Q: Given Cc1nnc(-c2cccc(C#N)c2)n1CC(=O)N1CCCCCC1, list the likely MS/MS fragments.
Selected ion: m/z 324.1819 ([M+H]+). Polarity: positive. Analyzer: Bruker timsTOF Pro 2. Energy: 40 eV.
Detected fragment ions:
81.071 2
98.097 100
112.113 23
140.107 5
225.078 3
324.183 8
